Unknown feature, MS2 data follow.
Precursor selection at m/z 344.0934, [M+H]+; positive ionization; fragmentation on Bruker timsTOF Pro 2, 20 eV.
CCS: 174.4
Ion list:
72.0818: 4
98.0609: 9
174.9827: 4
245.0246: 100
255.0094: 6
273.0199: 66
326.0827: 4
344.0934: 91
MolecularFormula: C15H19Cl2N3O2. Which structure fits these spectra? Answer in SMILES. O=C(N1CCCC1)C1(O)CCCN(c2ncc(Cl)cc2Cl)C1.
